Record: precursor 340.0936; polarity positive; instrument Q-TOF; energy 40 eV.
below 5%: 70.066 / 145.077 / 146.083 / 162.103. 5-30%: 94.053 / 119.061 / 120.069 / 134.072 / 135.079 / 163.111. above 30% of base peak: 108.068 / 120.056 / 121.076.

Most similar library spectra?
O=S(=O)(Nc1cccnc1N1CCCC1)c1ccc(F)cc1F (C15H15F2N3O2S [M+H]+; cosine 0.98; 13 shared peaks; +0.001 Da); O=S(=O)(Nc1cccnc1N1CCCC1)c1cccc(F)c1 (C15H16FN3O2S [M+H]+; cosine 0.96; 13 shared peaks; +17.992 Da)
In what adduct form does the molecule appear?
[M+H]+
Formulas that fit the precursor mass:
C10H13N9O3S (+0.3 ppm), C10H18F4NO5P (+1.3 ppm), C15H15F2N3O2S (+3.0 ppm), C14H23ClFNOS2 (-9.0 ppm); 87 CHNOPSFCl formulas within 10 ppm
From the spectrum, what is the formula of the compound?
C15H15F2N3O2S
Ion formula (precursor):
C15H16F2N3O2S+
Identify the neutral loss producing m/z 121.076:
C8H7F2NO2S
Do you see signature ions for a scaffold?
70.066 = pyrrolinium (proline/pyrrolidine immonium)
Structure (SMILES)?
O=S(=O)(Nc1cccnc1N1CCCC1)c1cc(F)ccc1F
